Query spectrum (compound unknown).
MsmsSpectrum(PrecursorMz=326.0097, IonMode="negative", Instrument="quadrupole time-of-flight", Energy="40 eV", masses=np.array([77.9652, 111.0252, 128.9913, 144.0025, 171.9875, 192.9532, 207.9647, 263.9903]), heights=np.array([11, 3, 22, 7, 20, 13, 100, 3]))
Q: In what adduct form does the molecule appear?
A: [M-H]-
Q: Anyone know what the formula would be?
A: C11H15ClFNO3S2
Q: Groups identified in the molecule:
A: alcohol, sulfonamide, thioether, benzene ring, aryl fluoride, aryl chloride
Q: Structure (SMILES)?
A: CSCC(C)(O)CNS(=O)(=O)c1ccc(F)cc1Cl
